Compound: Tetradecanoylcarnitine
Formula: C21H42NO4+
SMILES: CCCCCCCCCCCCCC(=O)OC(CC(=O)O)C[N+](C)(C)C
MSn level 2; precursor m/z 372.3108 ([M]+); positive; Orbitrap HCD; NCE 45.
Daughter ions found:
# s, 30-100%
85.0280
# m, 5-30%
60.0805
# w, 0-5%
57.0696; 144.1016
